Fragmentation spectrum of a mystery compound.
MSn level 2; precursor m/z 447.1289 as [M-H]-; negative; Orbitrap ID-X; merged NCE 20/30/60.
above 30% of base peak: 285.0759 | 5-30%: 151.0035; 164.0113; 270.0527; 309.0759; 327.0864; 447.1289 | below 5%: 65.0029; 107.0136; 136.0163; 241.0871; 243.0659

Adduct [M-H]- -> M = 447.1289 + 1.0073 = 448.1362 Da
Candidate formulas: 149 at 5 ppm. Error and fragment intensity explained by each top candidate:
C21H19F3N4O4 +0.8 ppm, 100%
C19H16N10O4 +1.3 ppm, 100%
C23H25FO6S +1.3 ppm, 100%
C22H24O10 -1.7 ppm, 100%
Equal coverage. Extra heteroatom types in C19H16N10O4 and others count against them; C22H24O10 stands (-1.7 ppm, RDBE 11).
Candidate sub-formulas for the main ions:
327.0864 C18H15O6-, loss of C4H8O4
309.0759 C18H13O5-, loss of C4H10O5
285.0759 C16H13O5-, loss of an anhydrohexose (C6H10O5)
164.0113 C8H4O4-, loss of C14H19O6
151.0035 C7H3O4-, loss of C15H20O6
Annotation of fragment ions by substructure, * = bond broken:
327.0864 *C(O)C(*)Oc1cc(O)c2c(c1)OC(c1ccc(OC)cc1)CC2=O
285.0759 *Oc1cc(O)c2c(c1)OC(c1ccc(OC)cc1)CC2=O
Identify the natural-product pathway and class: Shikimates and Phenylpropanoids > Flavonoids > Flavanones
Identified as Isosakuranin (C22H24O10); SMILES: O(c1cc(O)c2c(c1)OC(c1ccc(OC)cc1)CC2=O)C1OC(CO)C(O)C(O)C1O
Other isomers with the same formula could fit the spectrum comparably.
